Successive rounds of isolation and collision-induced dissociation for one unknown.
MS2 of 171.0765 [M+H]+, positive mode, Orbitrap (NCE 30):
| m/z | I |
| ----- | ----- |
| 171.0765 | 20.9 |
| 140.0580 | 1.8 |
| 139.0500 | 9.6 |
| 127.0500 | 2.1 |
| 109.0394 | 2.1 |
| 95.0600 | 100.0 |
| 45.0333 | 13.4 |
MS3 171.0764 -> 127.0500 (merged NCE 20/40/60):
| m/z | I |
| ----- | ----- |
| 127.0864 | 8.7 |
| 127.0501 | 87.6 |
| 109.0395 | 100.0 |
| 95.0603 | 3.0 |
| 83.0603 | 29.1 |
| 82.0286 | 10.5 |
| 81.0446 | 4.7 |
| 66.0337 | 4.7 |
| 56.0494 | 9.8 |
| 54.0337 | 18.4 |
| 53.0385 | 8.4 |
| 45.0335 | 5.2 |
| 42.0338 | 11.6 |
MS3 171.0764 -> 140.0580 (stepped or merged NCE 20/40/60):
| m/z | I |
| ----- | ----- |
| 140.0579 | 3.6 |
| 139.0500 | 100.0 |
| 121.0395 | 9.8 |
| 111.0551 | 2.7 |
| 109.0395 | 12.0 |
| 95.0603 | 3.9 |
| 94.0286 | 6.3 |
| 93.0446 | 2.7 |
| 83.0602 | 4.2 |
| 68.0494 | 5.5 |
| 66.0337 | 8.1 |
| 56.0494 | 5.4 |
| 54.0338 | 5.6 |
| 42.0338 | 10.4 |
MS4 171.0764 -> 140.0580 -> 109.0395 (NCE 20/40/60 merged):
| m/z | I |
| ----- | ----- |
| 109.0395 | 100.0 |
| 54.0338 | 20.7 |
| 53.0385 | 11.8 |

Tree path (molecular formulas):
C7H11N2O3+ -(C2H4O)-> C5H7N2O2+
C7H11N2O3+ -(CH3O)-> C6H8N2O2+ -(CH3O)-> C5H5N2O+
formula: C7H10N2O3
smiles: COCc1nn(C)cc1C(=O)O
